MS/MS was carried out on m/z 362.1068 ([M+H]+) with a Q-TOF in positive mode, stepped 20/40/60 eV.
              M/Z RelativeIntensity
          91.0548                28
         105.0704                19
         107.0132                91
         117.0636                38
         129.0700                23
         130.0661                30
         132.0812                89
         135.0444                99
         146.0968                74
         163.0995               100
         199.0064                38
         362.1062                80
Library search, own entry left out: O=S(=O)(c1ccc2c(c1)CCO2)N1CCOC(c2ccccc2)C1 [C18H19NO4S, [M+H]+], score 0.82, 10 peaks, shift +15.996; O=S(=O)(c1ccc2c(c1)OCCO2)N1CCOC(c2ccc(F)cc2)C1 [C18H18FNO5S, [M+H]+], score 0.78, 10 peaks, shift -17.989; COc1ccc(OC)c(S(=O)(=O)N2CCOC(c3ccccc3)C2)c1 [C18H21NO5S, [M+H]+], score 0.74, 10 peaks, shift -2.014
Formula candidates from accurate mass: C11H16F5N5OS (-0.1 ppm), C18H19NO5S (+3.1 ppm), C12H21F2NO7S (-3.2 ppm), C11H22ClFN3O5P (+7.1 ppm), C11H11F4N9O (-7.6 ppm); 95 CHNOPSFCl formulas within 10 ppm
What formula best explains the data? C18H19NO5S
Substructure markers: 91.0548 = benzyl/tropylium
Substructure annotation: sulfonamide; benzene ring; morpholine
Structure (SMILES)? O=S(=O)(c1ccc2c(c1)OCCO2)N1CCOC(c2ccccc2)C1
